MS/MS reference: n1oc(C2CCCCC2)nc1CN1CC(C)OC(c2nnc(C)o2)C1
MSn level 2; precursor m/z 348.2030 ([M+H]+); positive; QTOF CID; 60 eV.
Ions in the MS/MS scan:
82.066;0.02 (C5H8N+)
83.061;0.03 (C4H7N2+)
84.045;0.04 (C4H6NO+)
84.081;0.11 (C5H10N+)
98.060;0.03 (C5H8NO+)
99.056;0.06 (C4H7N2O+)
111.056;0.25 (C5H7N2O+)
112.077;1.00 (C6H10NO+)
140.072;0.03 (C7H10NO2+)
196.109;0.03 (C9H14N3O2+)
Collision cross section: 182.9
